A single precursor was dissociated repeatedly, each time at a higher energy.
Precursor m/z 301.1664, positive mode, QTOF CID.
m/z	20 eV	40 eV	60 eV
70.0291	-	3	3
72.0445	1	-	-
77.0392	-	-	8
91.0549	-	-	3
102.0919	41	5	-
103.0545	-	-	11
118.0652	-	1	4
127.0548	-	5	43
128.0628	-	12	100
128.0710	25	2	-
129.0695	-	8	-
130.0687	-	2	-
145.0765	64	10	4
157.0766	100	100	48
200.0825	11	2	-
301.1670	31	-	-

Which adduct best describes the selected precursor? [M+H]+. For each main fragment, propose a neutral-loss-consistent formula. 200.0825 C11H10N3O+, 157.0766 C10H9N2+, 145.0765 C9H9N2+, 128.0710 C6H10NO2+, 102.0919 C5H12NO+. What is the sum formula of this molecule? C16H20N4O2. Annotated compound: 3-methyl-N-{[4-(1H-pyrazol-5-yl)phenyl]methyl}morpholine-4-carboxamide. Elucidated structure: CC1COCCN1C(=O)NCc1ccc(-c2ccn[nH]2)cc1.
